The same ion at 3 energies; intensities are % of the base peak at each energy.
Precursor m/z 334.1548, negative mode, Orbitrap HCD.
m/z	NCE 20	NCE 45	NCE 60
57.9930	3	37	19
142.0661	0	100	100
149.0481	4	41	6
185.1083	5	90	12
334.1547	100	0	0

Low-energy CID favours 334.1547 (C20H20N3O2-), whereas high-energy CID favours 142.0661 (C10H8N-).
Q: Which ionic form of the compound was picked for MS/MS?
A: [M-H]-
Q: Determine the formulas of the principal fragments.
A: 185.1083 C12H13N2-; 149.0481 C8H7NO2-; 142.0661 C10H8N-; 57.9930 CNO2-
Q: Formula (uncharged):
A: C20H21N3O2
Q: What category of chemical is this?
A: Organoheterocyclic compounds > Indoles and derivatives > N-alkylindoles
Q: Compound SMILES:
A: CN1CCc2c(c3ccccc3n2Cc2ccc(C(=O)NO)cc2)C1
Q: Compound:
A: Tubastatin A
